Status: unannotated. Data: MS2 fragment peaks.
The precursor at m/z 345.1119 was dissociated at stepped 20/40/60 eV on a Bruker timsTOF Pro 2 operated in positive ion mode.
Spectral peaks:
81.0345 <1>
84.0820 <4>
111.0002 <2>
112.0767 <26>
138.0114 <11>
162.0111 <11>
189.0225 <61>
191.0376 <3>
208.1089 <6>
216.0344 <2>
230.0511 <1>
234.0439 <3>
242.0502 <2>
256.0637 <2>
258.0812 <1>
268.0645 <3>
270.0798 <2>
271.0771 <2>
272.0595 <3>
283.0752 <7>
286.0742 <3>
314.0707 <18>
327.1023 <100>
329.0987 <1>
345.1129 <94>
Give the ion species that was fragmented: [M+H]+. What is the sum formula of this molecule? C17H17ClN4O2. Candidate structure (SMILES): CN1CC(NC(=O)c2ccnc(-c3ccc(Cl)cc3)n2)CCC1=O. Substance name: 2-(4-chlorophenyl)-N-(1-methyl-6-oxopiperidin-3-yl)pyrimidine-4-carboxamide.
